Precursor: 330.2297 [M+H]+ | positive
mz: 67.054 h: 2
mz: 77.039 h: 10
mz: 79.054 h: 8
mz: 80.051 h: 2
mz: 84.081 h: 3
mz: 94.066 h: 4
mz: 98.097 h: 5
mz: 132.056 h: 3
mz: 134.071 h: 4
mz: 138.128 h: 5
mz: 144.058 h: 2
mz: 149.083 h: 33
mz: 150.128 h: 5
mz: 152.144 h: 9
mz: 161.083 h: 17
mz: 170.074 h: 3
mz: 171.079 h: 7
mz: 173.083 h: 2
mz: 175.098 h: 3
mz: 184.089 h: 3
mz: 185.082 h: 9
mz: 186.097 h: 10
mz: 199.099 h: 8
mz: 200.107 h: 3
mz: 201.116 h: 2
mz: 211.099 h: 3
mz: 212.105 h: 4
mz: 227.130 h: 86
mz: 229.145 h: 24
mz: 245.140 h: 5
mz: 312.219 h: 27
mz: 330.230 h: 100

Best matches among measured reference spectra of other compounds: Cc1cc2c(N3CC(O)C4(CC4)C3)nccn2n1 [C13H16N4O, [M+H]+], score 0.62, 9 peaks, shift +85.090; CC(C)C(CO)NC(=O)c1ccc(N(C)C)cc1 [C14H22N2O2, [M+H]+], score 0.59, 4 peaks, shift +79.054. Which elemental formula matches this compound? C18H27N5O. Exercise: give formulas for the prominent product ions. 312.219 C18H26N5+, 227.130 C13H15N4+, 149.083 C7H9N4+. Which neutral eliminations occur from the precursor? H2O (water) to 312.219. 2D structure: Cc1nnc(N2CCC(O)(CN3CCCCC3)CC2)c(C#N)c1C. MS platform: Bruker timsTOF Pro 2. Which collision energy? stepped 20/40/60 eV. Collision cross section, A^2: 184.4.
